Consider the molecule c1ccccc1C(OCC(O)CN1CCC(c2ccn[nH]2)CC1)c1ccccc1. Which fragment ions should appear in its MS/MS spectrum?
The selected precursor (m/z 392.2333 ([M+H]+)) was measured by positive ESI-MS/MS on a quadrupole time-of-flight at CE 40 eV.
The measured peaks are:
>30% at m/z 167.086.
5-30% at m/z 165.070, 152.062.
